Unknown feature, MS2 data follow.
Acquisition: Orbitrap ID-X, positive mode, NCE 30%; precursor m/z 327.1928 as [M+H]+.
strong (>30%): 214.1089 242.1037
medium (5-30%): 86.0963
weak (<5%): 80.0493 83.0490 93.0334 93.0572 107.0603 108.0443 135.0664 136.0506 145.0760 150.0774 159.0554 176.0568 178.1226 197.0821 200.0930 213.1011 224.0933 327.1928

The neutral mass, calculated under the [M+H]+ assumption, is 327.1928 - 1.0073 = 326.1855 Da.
Exam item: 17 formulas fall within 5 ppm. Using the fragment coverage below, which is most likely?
C17H22N6O 0.0 ppm, 100%
C13H27FN2O6 +0.6 ppm, 84%
C9H24ClFN10 -0.8 ppm, 69%
C17H30N2S2 +1.5 ppm, 66%
C9H26N8O3S +2.0 ppm, 84%
m/z 135.0664: C6H7N4+ (C17H22N6O); unassigned (C13H27FN2O6).
Since C17H22N6O explains more fragment intensity than any rival, it was chosen (0.0 ppm, RDBE 10).
Working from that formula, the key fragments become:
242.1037 C12H12N5O+, loss of piperidine (C5H11N)
214.1089 C11H12N5+, loss of C6H11NO
200.0930 C10H10N5+, loss of C7H13NO
135.0664 C6H7N4+, loss of C11H16N2O
93.0334 C6H5O+, loss of C11H18N6
86.0963 C5H12N+, loss of C12H11N5O
80.0493 C5H6N+, loss of C12H17N5O
Cleaved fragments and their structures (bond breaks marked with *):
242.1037 *C(CNc1ccc2nnc(C)n2n1)c1ccco1
135.0664 *c1ccc2nnc(C)n2n1
93.0334 *CC(*)c1ccco1
86.0963 *N1CCCCC1
Everything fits Cc1nnc2ccc(NCC(c3ccco3)N3CCCCC3)nn12, a C17H22N6O molecule.
